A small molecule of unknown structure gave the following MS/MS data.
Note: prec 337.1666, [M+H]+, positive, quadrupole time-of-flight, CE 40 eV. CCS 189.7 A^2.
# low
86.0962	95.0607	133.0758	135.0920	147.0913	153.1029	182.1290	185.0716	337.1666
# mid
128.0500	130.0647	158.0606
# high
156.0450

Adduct [M+H]+ -> M = 337.1666 - 1.0073 = 336.1593 Da
Candidates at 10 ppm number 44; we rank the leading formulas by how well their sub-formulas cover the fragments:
C16H21FN4O3 -1.3 ppm, 100%
C19H20N4O2 +2.1 ppm, 100%
C12H17FN10O +6.7 ppm, 100%
C16H24N4O2S -8.0 ppm, 100%
Fragment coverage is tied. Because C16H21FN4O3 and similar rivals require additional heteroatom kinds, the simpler C19H20N4O2 is chosen (+2.1 ppm; RDBE 12).
Identify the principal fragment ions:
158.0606 C10H8NO+, loss of C9H13N3O
156.0450 C10H6NO+, loss of C9H15N3O
130.0647 C9H8N+, loss of C10H13N3O2
128.0500 C9H6N+, loss of C10H15N3O2
95.0607 C5H7N2+, loss of C14H14N2O2
Fragment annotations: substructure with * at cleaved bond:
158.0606 *C(=O)c1ccc2ncccc2c1
156.0450 *C(=O)c1ccc2ncccc2c1
130.0647 *c1ccc2ncccc2c1
128.0500 *c1ccc2ncccc2c1
The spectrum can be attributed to [(3S,4R)-4-(1-methyl-1H-pyrazol-4-yl)-1-(quinoline-6-carbonyl)pyrrolidin-3-yl]methanol, C19H20N4O2, Cn1cc(C2CN(C(=O)c3ccc4ncccc4c3)CC2CO)cn1.
